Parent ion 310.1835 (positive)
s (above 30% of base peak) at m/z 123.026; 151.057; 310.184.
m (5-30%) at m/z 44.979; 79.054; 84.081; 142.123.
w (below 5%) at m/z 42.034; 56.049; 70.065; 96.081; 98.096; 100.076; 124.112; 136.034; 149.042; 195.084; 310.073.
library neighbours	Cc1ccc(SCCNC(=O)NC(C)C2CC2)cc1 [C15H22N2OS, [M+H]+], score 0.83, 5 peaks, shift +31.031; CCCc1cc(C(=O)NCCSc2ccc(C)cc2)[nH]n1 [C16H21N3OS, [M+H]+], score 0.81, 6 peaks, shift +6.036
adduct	[M+H]+
neutral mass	309.1763
formula	C17H27NO2S
fragments	151.057 C9H11S+, 142.123 C8H16NO+, 123.026 C7H7S+, 84.081 C5H10N+, 79.054 C6H7+
groups	tertiary amine; thioether; benzene ring; morpholine
smiles	Cc1ccc(SCCOCCN2CC(C)OC(C)C2)cc1
instrument	Orbitrap ID-X
collision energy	merged NCE 20/30/45/60
